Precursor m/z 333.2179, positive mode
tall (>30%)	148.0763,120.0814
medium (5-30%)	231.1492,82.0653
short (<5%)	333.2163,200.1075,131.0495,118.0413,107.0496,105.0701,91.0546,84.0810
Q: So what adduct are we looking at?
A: [M+H]+
Q: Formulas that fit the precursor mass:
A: C16H29FN2O4 (-1.5 ppm), C19H28N2O3 (+1.9 ppm), C17H30F2N2S (+2.5 ppm), C18H33ClO3 (-3.6 ppm), C16H29F5O (-9.7 ppm); 19 CHNOPSFCl formulas within 10 ppm
Q: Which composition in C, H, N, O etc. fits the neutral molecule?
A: C19H28N2O3
Q: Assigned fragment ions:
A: 231.1492 C14H19N2O+; 148.0763 C9H10NO+; 120.0814 C8H10N+; 82.0653 C5H8N+
Q: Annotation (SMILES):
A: CNC(=O)c1ccc(CN2CCC(OCC3CCCO3)CC2)cc1
Q: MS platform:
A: Bruker timsTOF Pro 2
Q: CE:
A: 40 eV
Q: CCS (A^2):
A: 190.8
